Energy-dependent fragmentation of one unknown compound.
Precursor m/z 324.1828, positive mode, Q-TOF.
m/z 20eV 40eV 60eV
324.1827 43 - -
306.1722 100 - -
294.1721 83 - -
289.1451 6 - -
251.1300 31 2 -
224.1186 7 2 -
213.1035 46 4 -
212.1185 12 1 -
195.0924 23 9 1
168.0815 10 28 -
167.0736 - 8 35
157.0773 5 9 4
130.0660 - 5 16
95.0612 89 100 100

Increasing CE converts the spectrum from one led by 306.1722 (C18H20N5+) to one led by 95.0612 (C5H7N2+).
{"adduct": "[M+H]+", "fragments": "306.1722 C18H20N5+, 294.1721 C17H20N5+, 213.1035 C13H13N2O+, 212.1185 C13H14N3+, 195.0924 C13H11N2+, 168.0815 C12H10N+, 167.0736 C12H9N+, 95.0612 C5H7N2+", "formula": "C18H21N5O", "smiles": "Cn1ccc(CNC2CCOC2c2ccnn2-c2ccccc2)n1", "name": "(2S,3S)-N-[(1-methyl-1H-pyrazol-3-yl)methyl]-2-(1-phenyl-1H-pyrazol-5-yl)oxolan-3-amine"}
